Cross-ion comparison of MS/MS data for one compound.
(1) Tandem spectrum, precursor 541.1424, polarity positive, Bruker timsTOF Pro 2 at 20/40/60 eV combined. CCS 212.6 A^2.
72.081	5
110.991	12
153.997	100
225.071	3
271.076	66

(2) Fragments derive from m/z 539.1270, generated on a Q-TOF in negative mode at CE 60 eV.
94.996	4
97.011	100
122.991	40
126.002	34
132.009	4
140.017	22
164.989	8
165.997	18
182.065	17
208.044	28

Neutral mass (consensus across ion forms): 270.0676 from 541.1424 as [2M+H]+; 270.0671 from 539.1270 as [2M-H]-
Formula: C11H14N2O4S
Fragments: from the [2M-H]- precursor, 208.044 C10H10NO2S-; 140.017 C6H6NOS-; 126.002 C5H4NOS-; 122.991 C6H3OS-; 97.011 C5H5S-
Smiles: CCCN(CC(=O)O)C(=O)c1ccc(C(N)=O)s1
